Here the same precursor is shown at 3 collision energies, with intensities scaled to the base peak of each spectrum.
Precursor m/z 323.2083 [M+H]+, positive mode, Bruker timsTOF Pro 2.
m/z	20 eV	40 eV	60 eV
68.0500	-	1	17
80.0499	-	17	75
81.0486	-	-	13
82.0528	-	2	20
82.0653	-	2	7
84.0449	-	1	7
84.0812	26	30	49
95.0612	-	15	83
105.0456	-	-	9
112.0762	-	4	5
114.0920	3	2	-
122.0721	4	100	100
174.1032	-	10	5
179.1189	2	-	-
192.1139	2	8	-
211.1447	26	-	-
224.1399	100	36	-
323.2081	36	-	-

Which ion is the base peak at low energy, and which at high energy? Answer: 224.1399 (C11H18N3O2+) and 122.0721 (C6H8N3+), respectively.
FRAGMENTS	224.1399 C11H18N3O2+, 211.1447 C11H19N2O2+, 122.0721 C6H8N3+, 95.0612 C5H7N2+, 84.0812 C5H10N+, 82.0528 C4H6N2+, 80.0499 C5H6N+, 68.0500 C4H6N+
FORMULA	C16H26N4O3
SMILES	CCCc1nc(CN2CC(OC)CC2C(=O)N2CCCC2)no1
NAME	3-{[(2S,4S)-4-methoxy-2-(pyrrolidine-1-carbonyl)pyrrolidin-1-yl]methyl}-5-propyl-1,2,4-oxadiazole
